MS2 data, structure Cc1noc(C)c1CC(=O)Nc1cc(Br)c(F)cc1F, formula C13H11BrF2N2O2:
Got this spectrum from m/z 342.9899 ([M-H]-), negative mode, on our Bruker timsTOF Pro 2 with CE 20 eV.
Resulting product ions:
strong (>30%): 78.919 [Br-] 213.931 [C7H2BrFNO-] 253.962 281.957 322.983 [C13H9BrFN2O2-]
medium (5-30%): 342.990 [C13H10BrF2N2O2-]
Ion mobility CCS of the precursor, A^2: 166.2
